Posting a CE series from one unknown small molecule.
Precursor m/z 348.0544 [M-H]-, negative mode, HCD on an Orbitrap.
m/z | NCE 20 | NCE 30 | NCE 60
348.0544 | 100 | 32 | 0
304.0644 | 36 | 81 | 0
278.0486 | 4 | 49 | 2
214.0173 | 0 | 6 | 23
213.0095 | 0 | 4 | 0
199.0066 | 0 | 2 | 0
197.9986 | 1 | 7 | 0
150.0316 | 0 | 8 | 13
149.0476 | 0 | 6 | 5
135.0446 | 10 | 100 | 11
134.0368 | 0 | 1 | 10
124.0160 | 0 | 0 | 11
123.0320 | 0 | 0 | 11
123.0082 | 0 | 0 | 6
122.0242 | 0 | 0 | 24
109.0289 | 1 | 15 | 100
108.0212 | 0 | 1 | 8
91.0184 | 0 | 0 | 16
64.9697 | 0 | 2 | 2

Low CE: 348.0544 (C16H14NO6S-) most intense. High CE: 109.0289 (C6H5O2-) most intense.
formula	C16H15NO6S
smiles	O=C(O)c1ccc(CNS(=O)(=O)c2ccc3c(c2)OCCO3)cc1
